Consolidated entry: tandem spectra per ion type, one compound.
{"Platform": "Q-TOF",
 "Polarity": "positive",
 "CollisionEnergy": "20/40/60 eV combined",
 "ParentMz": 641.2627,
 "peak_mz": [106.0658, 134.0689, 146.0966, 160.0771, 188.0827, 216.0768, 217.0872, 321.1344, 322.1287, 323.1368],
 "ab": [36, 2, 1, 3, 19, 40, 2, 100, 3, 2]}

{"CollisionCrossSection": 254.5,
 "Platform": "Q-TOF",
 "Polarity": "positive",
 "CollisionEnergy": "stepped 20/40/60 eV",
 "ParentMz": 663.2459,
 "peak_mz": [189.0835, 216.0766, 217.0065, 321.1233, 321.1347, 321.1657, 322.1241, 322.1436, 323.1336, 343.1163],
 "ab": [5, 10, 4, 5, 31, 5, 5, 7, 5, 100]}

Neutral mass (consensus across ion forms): 320.1277 from 641.2627 as [2M+H]+, 320.1283 from 663.2459 as [2M+Na]+
1. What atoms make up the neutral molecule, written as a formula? C18H16N4O2
2. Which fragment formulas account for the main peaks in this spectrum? from the [2M+Na]+ precursor, 343.1163 C18H16N4NaO2+; 216.0766 C11H10N3O2+
3. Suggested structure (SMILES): O=C(Nc1ccc2c[nH]nc2c1)C1CC(=O)N(c2ccccc2)C1
